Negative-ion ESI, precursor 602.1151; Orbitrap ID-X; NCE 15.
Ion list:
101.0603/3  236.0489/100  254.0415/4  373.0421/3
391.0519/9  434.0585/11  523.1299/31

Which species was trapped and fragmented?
[M+Cl]-
Computed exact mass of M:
567.1458
Which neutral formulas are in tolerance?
C23H29N5O8S2 (-0.1 ppm), C15H31ClFN9O7S2 (-0.6 ppm), C18H32F2N3O11PS (-1.1 ppm), C18H21F4N9O8 (+1.4 ppm); 323 CHNOPSFCl formulas within 5 ppm
Which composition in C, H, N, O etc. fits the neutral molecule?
C23H29N5O8S2
Parent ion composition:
C23H29ClN5O8S2-
How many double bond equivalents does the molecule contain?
12
Elucidated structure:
CCC=C(C(=O)NC1C(=O)N2C(C(=O)OCOC(=O)C(C)(C)C)=C(COC(N)=O)CSC12)c1csc(N)n1
Identify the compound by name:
Cefcapene pivoxil
